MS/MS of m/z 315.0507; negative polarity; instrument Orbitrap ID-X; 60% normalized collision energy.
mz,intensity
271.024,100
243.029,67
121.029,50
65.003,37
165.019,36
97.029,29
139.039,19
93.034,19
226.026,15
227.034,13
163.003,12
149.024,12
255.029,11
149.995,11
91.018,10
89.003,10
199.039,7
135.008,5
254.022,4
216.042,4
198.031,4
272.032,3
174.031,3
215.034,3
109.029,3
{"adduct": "[M-H]-", "formula": "C16H12O7", "np_class": "Shikimates and Phenylpropanoids > Flavonoids > Flavonols", "groups": "phenol, methoxy, benzene ring", "smiles": "COc1cc(O)cc2oc(-c3ccc(O)c(O)c3)c(O)c(=O)c12", "name": "Azaleatin"}
